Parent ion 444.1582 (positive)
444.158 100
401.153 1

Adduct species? [M+H]+
Monoisotopic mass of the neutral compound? 443.1515
Candidate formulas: C20H27FNO7P (0.0 ppm), C19H23F2N3O7 (+1.2 ppm), C22H25N3O5S (-1.3 ppm), C17H28F3N3O3S2 (-3.4 ppm), C16H31Cl2N5O3S (-3.5 ppm); 109 CHNOPSFCl formulas within 5 ppm
Anyone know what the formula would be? C22H25N3O5S
What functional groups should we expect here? methoxy, sulfonamide, benzene ring
Output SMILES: COc1ccccc1-c1nnc(-c2ccc(OC)c(S(=O)(=O)N3CCCCCC3)c2)o1
Name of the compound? 1-{2-METHOXY-5-[5-(2-METHOXYPHENYL)-1,3,4-OXADIAZOL-2-YL]BENZENESULFONYL}AZEPANE
Which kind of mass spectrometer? Orbitrap ID-X
Energy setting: NCE 20
